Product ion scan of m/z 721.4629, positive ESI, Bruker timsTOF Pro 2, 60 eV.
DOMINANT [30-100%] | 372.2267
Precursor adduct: [2M+Na]+
Predicted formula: C19H31N3O3
Ion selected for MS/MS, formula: C38H62N6NaO6+
Peak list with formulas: 372.2267 C19H31N3NaO3+
